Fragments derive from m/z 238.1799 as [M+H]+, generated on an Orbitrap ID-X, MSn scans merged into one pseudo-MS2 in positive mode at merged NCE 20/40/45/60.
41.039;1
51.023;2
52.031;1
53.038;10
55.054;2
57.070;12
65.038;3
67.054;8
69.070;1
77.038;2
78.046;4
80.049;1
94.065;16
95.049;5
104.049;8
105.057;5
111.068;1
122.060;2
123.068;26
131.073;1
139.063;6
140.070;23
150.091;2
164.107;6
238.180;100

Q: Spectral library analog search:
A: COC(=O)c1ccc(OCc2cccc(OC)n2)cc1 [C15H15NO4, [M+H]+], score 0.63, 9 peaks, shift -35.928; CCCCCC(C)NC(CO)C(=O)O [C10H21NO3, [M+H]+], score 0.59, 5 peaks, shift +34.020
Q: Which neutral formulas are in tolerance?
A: C14H23NO2 (-1.1 ppm), C9H24ClN5 (+2.5 ppm), C7H23N7S (-4.0 ppm)
Q: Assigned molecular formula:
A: C14H23NO2
Q: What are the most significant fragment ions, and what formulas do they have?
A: 164.107 C10H14NO+, 140.070 C7H10NO2+, 139.063 C7H9NO2+, 123.068 C7H9NO+, 104.049 C7H6N+, 94.065 C6H8N+, 57.070 C4H9+, 53.038 C4H5+
Q: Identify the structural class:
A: Hydropyridines
Q: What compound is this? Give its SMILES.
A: Cc1cc(CC(C)CC(C)(C)C)n(O)c(=O)c1
Q: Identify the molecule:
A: Piroctone
